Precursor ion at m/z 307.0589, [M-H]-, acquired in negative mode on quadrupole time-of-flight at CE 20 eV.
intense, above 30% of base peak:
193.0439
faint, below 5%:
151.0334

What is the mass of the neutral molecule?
308.0653
Molecular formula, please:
C14H16N2O2S2
Report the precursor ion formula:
C14H15N2O2S2-
Structure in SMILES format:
C=CCSCC(=O)Nc1nc(-c2cc(C)oc2C)cs1
